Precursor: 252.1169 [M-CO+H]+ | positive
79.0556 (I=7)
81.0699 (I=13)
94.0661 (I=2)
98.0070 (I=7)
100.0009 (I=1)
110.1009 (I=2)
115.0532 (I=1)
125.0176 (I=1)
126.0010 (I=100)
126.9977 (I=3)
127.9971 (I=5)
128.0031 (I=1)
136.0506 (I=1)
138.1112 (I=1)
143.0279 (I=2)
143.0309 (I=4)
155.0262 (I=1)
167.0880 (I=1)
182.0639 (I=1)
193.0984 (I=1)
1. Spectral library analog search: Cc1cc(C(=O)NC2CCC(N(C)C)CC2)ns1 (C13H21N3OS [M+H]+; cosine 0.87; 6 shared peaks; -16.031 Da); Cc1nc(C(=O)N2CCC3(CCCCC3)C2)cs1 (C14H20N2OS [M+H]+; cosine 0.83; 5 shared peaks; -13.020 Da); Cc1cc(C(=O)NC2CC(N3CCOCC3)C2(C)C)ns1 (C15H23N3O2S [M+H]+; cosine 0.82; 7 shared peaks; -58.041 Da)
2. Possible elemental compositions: C13H17N3O2S (+1.4 ppm), C12H19ClFNO3 (+2.8 ppm), C11H19FNO4P (+3.5 ppm); 24 CHNOPSFCl formulas within 10 ppm
3. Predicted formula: C13H17N3O2S
4. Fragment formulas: 126.0010 C5H4NOS+, 81.0699 C6H9+, 79.0556 C6H7+
5. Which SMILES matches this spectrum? Cc1nc(C(=O)N2CC(=O)NC3CCCCC32)cs1
6. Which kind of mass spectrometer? Bruker timsTOF Pro 2
7. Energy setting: 40 eV
8. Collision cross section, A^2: 156.0
